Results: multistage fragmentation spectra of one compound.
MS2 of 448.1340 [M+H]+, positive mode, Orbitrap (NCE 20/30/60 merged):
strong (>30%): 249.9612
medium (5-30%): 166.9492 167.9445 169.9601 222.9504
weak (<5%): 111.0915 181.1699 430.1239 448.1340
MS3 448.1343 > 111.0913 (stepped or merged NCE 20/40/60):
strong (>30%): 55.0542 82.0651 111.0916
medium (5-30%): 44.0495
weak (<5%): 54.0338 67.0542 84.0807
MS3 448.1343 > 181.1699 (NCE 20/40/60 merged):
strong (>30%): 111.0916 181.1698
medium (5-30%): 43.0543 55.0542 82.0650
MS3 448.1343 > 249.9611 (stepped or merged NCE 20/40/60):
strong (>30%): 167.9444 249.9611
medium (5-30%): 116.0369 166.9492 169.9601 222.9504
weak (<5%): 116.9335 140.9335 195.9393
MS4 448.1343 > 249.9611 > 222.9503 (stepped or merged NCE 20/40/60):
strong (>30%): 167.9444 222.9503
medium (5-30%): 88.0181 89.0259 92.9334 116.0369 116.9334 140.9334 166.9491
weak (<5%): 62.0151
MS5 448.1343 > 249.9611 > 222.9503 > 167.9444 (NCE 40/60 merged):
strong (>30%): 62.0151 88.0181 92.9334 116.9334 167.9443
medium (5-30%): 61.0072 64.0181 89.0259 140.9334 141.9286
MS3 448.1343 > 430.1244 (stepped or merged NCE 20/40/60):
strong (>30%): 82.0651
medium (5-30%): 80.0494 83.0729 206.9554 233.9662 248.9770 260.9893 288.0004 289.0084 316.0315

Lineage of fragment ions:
C20H27BrN5O2+ -(C14H16BrN3O2)-> C6H11N2+
C20H27BrN5O2+ -(C9H6BrN3O2)-> C11H21N2+
C20H27BrN5O2+ -(C11H22N2O)-> C9H5BrN3O+ -(CHN)-> C8H4BrN2O+ -(C2HNO)-> C6H3BrN+
C20H27BrN5O2+ -(H2O)-> C20H25BrN5O+
formula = C20H26BrN5O2
smiles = CCCC(C)NC(=O)C1CCCN(C(=O)c2ccc(Br)cc2-n2cncn2)C1
